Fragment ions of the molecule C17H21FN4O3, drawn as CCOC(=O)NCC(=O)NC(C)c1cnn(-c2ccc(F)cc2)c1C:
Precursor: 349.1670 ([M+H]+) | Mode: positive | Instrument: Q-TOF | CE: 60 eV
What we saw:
95.0291 59
136.0565 100
148.0565 9
161.0646 20
162.0713 15
176.0887 13
187.0676 25
203.0991 29
CCS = 183.7
